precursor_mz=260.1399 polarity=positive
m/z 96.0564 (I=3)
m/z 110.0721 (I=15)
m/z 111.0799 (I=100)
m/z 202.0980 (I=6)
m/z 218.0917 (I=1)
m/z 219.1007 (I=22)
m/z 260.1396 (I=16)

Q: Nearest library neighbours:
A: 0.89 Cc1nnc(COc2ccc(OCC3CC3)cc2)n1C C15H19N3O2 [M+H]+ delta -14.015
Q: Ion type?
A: [M+H]+
Q: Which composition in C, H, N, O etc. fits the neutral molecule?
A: C14H17N3O2
Q: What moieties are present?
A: benzene ring
Q: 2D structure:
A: C=CCOc1ccc(OCc2nnc(C)n2C)cc1
Q: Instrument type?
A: Bruker timsTOF Pro 2
Q: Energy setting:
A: stepped 20/40/60 eV
Q: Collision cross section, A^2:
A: 167.2
